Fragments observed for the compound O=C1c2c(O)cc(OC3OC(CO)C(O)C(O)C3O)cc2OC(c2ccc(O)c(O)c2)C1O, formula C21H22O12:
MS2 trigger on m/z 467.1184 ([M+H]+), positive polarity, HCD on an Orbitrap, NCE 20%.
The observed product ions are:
#1 123.0436	2
#2 149.0225	3
#3 153.0177	25
#4 195.0286	11
#5 259.0599	31
#6 287.0549	25
#7 305.0655	100
